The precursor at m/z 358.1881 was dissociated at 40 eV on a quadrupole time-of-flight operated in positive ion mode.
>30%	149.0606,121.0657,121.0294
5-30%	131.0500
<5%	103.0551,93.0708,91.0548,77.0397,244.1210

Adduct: [M+H]+
Formula: C18H23N5O3
Smiles: CCOc1ccccc1C(=O)N1CCCC1C(=O)NCc1nncn1C
